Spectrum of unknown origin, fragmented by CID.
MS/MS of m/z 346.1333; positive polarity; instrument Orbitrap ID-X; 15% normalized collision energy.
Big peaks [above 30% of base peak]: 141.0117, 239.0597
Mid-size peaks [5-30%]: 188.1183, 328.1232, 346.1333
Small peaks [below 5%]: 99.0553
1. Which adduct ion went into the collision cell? [M+H]+
2. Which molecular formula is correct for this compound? C16H19N5O2S
3. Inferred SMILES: CC(CC(=O)Nc1ccccc1C)=NNC(=O)Cc1csc(N)n1
